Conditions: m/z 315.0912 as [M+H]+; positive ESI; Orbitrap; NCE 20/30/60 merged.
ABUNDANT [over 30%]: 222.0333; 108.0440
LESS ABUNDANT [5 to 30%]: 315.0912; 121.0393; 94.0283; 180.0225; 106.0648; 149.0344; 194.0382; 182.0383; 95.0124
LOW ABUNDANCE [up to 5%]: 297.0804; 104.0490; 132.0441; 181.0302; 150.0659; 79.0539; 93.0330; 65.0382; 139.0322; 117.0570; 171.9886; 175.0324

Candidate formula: C15H14N4O2S
Predicted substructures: amide, thioether, benzene ring, furan
Propose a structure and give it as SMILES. Cn1c(SCC(=O)Nc2ccccc2)nnc1-c1ccco1
Give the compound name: 2-{[5-(furan-2-yl)-4-methyl-4H-1,2,4-triazol-3-yl]sulfanyl}-N-phenylacetamide
